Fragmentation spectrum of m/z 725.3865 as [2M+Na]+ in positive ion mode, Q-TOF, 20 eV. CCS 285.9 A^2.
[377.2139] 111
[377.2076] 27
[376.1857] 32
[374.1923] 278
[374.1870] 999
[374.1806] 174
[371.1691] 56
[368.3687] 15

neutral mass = 351.1980
formula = C18H29N3O2S
fragments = 374.1870 C18H29N3NaO2S+
